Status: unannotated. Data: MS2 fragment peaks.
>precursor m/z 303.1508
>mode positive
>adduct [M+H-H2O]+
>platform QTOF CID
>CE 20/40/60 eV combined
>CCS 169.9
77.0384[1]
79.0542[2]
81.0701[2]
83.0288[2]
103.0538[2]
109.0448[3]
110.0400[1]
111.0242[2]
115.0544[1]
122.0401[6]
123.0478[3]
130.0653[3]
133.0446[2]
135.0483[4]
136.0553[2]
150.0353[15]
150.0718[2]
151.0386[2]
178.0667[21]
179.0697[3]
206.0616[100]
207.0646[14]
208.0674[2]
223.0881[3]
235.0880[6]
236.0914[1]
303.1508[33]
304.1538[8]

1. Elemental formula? C17H21FN2O3
2. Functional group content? amide, lactam, alcohol, benzene ring, piperidine, aryl fluoride
3. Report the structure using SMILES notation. C1(=O)CCCN1c1ccc(F)c(C(=O)N2CCC(C)(O)CC2)c1
